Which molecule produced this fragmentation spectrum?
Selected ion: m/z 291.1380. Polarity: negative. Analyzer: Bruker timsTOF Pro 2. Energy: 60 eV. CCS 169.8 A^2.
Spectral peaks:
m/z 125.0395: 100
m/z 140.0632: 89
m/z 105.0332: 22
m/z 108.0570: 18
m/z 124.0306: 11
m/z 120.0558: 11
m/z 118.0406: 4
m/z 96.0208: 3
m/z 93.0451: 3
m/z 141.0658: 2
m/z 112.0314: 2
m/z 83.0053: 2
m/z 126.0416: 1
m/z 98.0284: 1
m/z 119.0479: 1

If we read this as [M-H]-, the neutral should be 291.1380 + 1.0073 = 292.1453 Da.
Of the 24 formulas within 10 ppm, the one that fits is C13H17FN6O (+1.7 ppm, RDBE 8).
Subformula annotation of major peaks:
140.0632 C6H7FN3-, loss of C7H9N3O
124.0306 C5H3FN3-, loss of C8H13N3O
120.0558 C6H6N3-, loss of C7H10FN3O
118.0406 C6H4N3-, loss of C7H12FN3O
108.0570 C5H6N3-, loss of C8H10FN3O
96.0208 C3H2N3O-, loss of C10H14FN3
Fragments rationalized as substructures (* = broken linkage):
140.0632 *Nc1ncnc(CC)c1F
120.0558 *Nc1ncnc(CC)c1*
118.0406 *Nc1ncnc(CC)c1*
96.0208 *OC(*)c1ncn[nH]1
Solution: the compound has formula C13H17FN6O and SMILES CCc1ncnc(NCC2CCOC2c2ncn[nH]2)c1F.
